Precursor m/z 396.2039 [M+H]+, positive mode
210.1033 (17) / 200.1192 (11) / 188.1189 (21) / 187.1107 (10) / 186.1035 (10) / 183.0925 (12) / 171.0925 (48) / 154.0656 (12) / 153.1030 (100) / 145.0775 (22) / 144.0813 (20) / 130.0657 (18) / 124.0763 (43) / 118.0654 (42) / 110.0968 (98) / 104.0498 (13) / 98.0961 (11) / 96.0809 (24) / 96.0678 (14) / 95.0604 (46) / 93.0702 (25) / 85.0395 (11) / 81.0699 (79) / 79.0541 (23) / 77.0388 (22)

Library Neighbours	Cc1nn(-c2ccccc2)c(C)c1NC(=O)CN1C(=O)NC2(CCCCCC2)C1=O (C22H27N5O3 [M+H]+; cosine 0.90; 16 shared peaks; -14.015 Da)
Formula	C21H25N5O3
Fragments	171.0925 C11H11N2+; 153.1030 C8H13N2O+; 124.0763 C7H10NO+; 118.0654 C8H8N+; 110.0968 C7H12N+; 95.0604 C5H7N2+; 93.0702 C7H9+; 81.0699 C6H9+
Smiles	Cc1nn(-c2ccccc2)c(C)c1NC(=O)CN1C(=O)NC2(CCCCC2)C1=O
Instrument	Bruker timsTOF Pro 2
Collision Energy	60 eV
Ccs	204.9
